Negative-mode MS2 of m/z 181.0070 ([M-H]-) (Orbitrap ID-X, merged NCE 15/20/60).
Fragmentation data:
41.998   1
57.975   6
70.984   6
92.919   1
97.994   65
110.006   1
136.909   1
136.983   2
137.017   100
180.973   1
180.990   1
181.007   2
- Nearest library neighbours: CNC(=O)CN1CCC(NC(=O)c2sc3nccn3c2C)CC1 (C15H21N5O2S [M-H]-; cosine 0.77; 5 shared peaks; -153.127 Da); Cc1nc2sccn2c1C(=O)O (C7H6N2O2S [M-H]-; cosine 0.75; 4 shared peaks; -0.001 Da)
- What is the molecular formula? C7H6N2O2S
- Which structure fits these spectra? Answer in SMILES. Cc1c(C(=O)O)sc2nccn12
- State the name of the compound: 3-Methylimidazo[2,1-b]thiazole-2-carboxylic acid
